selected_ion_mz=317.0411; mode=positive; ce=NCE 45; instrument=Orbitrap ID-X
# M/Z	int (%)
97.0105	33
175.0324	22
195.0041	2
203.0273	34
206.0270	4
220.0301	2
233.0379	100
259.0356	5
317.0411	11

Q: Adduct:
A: [M+H]+
Q: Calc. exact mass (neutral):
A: 316.0340
Q: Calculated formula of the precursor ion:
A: C15H13N2O2S2+
Q: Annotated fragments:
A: 259.0356 C13H11N2S2+, 233.0379 C11H9N2O2S+, 203.0273 C10H7N2OS+, 175.0324 C9H7N2S+, 97.0105 C5H5S+
Q: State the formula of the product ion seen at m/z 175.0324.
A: C9H7N2S+
Q: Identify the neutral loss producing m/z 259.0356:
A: C2H2O2
Q: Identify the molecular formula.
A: C15H12N2O2S2
Q: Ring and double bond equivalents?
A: 11
Q: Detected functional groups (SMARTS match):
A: aniline nitrogen; benzene ring; thiophene; thiazole
Q: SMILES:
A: c1cc(Cc2csc(Nc3ccc4c(c3)OCO4)n2)cs1
